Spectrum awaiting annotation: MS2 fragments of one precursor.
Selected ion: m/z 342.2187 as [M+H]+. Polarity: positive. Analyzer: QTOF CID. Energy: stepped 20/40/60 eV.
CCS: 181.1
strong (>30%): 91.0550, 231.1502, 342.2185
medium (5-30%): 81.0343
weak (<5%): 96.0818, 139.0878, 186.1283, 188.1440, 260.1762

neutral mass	341.2103
precursor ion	C20H28N3O2+
fragments	231.1502 C14H19N2O+; 188.1440 C13H18N+; 91.0550 C7H7+; 81.0343 C5H5O+
diagnostic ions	91.0550 = benzyl/tropylium
formula	C20H27N3O2
rdbe	9
groups	tertiary amine, urea, benzene ring, piperidine, furan
smiles	CN(Cc1ccco1)C(=O)NCC1CCN(Cc2ccccc2)CC1
